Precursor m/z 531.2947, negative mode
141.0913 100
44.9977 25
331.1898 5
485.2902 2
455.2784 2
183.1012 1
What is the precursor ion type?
[M+HCOO]-
Formula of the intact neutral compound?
C29H42O6
Fragment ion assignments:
331.1898 C20H27O4-; 141.0913 C8H13O2-; 44.9977 CHO2-
Rings/DBs:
9
Compound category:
Pregnane steroids
Enter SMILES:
CC12CCC(=O)C=C1CCC1C2C(O)CC2(C)C1CCC2(O)C(=O)COC(=O)CCC1CCCC1
What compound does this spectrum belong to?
Hydrocortisone cypionate
Instrument:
Orbitrap ID-X
Energy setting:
20% (normalized)
